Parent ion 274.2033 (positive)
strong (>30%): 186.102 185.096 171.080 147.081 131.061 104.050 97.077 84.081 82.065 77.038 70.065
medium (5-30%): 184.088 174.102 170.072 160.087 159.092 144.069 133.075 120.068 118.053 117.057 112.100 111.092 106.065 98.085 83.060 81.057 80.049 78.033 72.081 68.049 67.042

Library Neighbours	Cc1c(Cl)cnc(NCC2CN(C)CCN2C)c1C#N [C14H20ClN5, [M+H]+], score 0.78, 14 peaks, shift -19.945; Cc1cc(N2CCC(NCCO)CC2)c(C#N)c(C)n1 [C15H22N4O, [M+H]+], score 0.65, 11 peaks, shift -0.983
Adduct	[M+H]+
Neutral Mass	273.1953
Formula	C15H23N5
Fragments	104.050 C7H6N+, 84.081 C5H10N+, 82.065 C5H8N+
Smiles	Cc1cc(C)c(C#N)c(NCC2CN(C)CCN2C)n1
Name	2-{[(1,4-dimethylpiperazin-2-yl)methyl]amino}-4,6-dimethylpyridine-3-carbonitrile
Instrument	Bruker timsTOF Pro 2
Collision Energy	60 eV
Ccs	165.7
